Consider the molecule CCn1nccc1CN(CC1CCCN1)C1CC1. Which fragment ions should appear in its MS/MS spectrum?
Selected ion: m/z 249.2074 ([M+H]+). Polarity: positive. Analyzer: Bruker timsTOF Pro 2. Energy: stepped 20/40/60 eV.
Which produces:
strong (>30%): 109.077 [C6H9N2+] 81.046 [C4H5N2+]
medium (5-30%): 84.082 [C5H10N+] 192.151 [C11H18N3+] 166.134 [C9H16N3+] 249.209 [C14H25N4+] 178.134 [C10H16N3+]
weak (<5%): 139.123 [C8H15N2+]
